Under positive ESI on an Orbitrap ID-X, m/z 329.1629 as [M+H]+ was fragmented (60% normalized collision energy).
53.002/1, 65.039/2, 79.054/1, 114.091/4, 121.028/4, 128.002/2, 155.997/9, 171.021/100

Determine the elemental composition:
C16H25ClN2O3
Write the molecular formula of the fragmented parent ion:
C16H26ClN2O3+
Top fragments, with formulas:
171.021 C8H8ClO2+, 155.997 C7H5ClO2+, 121.028 C7H5O2+, 114.091 C6H12NO+
Substructures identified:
methoxy, secondary amine, tertiary amine, benzene ring, morpholine, aryl chloride
Give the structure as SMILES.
CCOc1c(Cl)cc(CNCCN2CCOCC2)cc1OC
Q: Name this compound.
N-(3-chloro-4-ethoxy-5-methoxybenzyl)-2-(morpholin-4-yl)ethanamine
